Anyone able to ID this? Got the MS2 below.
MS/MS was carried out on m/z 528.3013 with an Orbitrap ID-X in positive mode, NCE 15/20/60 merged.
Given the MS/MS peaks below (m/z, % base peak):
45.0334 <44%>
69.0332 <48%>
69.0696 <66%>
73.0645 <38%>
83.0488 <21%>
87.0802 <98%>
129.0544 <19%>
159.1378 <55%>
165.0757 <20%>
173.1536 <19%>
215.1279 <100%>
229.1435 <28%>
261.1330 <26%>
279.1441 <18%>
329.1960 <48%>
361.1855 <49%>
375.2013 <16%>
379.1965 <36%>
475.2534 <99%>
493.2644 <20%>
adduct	[M+NH4]+
formula	C23H42O12
smiles	CCC(C)C(O)C(=O)OC(C(=O)OC(C(=O)OCC(O)C(O)C(O)C(O)CO)C(C)CC)C(C)C
